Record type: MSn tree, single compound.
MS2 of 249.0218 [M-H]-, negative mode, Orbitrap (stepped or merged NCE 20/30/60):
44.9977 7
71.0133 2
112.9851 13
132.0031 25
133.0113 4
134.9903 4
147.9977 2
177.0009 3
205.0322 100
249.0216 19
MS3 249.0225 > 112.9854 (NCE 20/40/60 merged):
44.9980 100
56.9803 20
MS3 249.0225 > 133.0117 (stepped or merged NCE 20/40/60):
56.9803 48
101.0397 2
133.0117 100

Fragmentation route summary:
C12H9O4S- -(C4H4O4)-> C8H5S-
Formula: C12H10O4S
Smiles: CCOC(=O)c1cc2ccc(C(=O)O)cc2s1
Name: BENZO[B]THIOPHENE-2,6-DICARBOXYLIC ACID 2-ETHYL ESTER
